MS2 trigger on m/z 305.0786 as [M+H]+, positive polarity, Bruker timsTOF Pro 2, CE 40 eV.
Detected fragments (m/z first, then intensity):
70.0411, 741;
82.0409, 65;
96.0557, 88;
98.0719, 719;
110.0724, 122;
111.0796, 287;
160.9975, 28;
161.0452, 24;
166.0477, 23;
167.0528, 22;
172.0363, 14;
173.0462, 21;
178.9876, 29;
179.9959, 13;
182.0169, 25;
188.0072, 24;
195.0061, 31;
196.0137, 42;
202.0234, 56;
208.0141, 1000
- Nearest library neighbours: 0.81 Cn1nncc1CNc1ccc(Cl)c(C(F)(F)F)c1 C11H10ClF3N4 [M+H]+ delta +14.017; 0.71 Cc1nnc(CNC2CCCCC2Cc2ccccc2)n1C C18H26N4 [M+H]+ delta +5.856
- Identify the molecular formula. C12H12ClF3N4
- Structural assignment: c1(Cl)ccc(NCc2cnnn2CC)cc1C(F)(F)F
